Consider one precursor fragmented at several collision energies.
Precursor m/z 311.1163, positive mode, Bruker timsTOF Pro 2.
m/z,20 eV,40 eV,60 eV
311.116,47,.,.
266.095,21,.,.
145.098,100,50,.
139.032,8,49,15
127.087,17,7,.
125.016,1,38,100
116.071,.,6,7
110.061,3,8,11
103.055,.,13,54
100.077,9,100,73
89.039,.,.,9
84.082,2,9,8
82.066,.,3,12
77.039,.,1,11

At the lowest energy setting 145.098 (C6H13N2O2+) is the base peak; at the highest, 125.016 (C7H6Cl+) is.
{"adduct": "[M+H]+", "fragments": "266.095 C14H17ClNO2+; 145.098 C6H13N2O2+; 139.032 C8H8Cl+; 127.087 C6H11N2O+; 125.016 C7H6Cl+; 110.061 C6H8NO+; 103.055 C8H7+; 100.077 C5H10NO+", "formula": "C15H19ClN2O3", "name": "1-[3-(4-chlorophenyl)propanoyl]-3-hydroxypiperidine-3-carboxamide", "smiles": "NC(=O)C1(O)CCCN(C(=O)CCc2ccc(Cl)cc2)C1"}
